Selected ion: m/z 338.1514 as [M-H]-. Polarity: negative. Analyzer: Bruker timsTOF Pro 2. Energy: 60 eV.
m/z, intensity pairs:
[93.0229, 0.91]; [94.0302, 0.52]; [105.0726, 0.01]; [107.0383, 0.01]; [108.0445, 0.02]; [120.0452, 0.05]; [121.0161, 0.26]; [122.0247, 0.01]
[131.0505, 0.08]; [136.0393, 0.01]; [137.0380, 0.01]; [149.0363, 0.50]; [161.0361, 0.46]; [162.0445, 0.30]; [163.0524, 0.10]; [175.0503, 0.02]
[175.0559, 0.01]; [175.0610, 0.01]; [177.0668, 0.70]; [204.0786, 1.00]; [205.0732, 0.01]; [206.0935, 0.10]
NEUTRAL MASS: 339.1583
PRECURSOR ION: C19H20N3O3-
FRAGMENTS: 204.0786 C10H10N3O2-, 177.0668 C9H9N2O2-, 93.0229 C5H3NO-
FORMULA: C19H21N3O3
RDBE: 11
GROUPS: amide, benzene ring, pyridine, piperazine
SMILES: Cc1ccccc1CC(=O)N1CCN(C(=O)c2ccc(=O)[nH]c2)CC1
NAME: 5-{4-[2-(2-methylphenyl)acetyl]piperazine-1-carbonyl}-1,2-dihydropyridin-2-one
